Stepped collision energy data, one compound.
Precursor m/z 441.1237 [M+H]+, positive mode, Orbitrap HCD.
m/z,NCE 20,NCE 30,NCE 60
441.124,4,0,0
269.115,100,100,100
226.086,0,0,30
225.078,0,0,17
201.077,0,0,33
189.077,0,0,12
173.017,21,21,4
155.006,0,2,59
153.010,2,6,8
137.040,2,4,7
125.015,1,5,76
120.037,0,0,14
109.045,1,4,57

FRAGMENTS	269.115 C13H13N6O+; 201.077 C10H9N4O+; 189.077 C9H9N4O+; 173.017 C8H7ClFO+; 155.006 C8H5ClF+; 125.015 C7H6Cl+; 120.037 C8H5F+; 109.045 C7H6F+
FORMULA	C21H18ClFN6O2
CLASS	Diazines / Pyrimidines and pyrimidine derivatives
NAME	Ravoxertinib
SMILES	Cn1nccc1Nc1nccc(-c2ccn(C(CO)c3ccc(Cl)c(F)c3)c(=O)c2)n1
